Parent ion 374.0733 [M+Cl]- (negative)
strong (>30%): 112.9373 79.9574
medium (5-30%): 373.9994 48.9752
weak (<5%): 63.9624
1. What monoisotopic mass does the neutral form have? 339.1041
2. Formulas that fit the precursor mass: C9H21Cl2F2N5O2 (-0.4 ppm), C18H17N3O2S (-0.7 ppm), C11H22F4NO2PS (-1.8 ppm), C11H20ClFN5O2P (+3.5 ppm), C9H17F4N3O6 (-4.3 ppm); 38 CHNOPSFCl formulas within 5 ppm
3. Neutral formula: C18H17N3O2S
4. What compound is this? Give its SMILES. CCOc1ccc(C(=O)NCc2cncc(-c3cccs3)c2)cn1
5. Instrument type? Orbitrap ID-X, MSn scans merged into one pseudo-MS2
6. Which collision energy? stepped or merged NCE 15/20/40/60
